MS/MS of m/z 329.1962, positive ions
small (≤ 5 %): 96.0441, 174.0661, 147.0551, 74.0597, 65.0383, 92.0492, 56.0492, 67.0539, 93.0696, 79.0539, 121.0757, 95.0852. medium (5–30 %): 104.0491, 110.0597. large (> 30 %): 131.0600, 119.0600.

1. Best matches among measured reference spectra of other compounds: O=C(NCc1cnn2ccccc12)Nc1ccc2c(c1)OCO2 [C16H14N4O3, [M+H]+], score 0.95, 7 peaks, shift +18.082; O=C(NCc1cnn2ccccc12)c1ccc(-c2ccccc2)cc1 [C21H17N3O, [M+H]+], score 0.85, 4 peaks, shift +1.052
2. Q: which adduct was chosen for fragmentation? [M+H]+
3. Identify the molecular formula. C18H24N4O2
4. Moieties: urea, pyridine, pyrazole
5. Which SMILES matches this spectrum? O=C(NCc1cnn2ccccc12)NC1CCOC2(CCCC2)C1
6. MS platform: Orbitrap ID-X
7. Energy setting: NCE 60%
